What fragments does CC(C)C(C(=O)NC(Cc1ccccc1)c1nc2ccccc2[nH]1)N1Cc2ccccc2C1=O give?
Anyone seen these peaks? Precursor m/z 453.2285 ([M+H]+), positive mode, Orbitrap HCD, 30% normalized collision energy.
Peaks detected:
453.2285=4;221.1071=12;216.1016=13;215.1176=5;188.1066=100
